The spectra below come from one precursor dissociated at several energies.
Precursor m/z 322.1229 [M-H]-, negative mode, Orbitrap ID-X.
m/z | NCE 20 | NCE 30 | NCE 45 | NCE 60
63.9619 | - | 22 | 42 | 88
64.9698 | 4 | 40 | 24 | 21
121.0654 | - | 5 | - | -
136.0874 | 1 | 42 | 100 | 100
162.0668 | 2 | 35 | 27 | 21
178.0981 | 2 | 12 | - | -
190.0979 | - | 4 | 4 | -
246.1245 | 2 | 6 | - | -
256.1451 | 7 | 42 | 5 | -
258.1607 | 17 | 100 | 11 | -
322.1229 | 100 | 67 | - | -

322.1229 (C15H20N3O3S-) rules the low-energy spectrum, and 136.0874 (C7H10N3-) rules the high-energy one.
Fragments: 258.1607 C15H20N3O-; 256.1451 C15H18N3O-; 178.0981 C9H12N3O-; 162.0668 C8H8N3O-; 136.0874 C7H10N3-; 64.9698 HO2S-; 63.9619 O2S-
Formula: C15H21N3O3S
Smiles: Cc1c(NC(=O)C2CC23CCS(=O)(=O)CC3)n[nH]c1C1CC1
